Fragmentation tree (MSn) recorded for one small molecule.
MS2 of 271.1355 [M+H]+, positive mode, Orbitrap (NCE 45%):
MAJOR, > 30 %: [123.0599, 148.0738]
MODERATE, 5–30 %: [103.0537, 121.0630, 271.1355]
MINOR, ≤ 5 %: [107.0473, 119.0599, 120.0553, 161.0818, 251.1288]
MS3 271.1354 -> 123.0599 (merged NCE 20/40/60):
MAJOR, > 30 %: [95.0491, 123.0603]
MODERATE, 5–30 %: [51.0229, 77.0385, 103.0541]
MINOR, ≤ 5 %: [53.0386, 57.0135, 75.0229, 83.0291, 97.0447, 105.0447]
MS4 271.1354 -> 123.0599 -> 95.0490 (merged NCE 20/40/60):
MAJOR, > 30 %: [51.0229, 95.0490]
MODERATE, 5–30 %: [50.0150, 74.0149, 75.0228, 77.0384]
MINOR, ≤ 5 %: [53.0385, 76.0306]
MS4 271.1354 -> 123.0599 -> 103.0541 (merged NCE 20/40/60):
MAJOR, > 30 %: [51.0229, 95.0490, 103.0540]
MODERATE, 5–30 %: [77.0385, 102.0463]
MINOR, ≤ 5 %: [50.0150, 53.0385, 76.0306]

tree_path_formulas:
C15H16FN4+ -(C7H8N4)-> C8H8F+ -(FH)-> C8H7+
Elemental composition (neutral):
C15H15FN4
Proposed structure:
Cc1ccc(F)c(CNc2cnc3n[nH]c(C)c3c2)c1
